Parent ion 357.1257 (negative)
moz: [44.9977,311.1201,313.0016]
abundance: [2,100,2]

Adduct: [M+HCOO]-
Formula: C18H17FN2O2
Neutral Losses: CH2O2 (formic acid from the adduct) to 311.1201
Smiles: CC(=O)Nc1cccc(NC(=O)C2(c3ccc(F)cc3)CC2)c1
Instrument: Orbitrap ID-X
Collision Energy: NCE 15
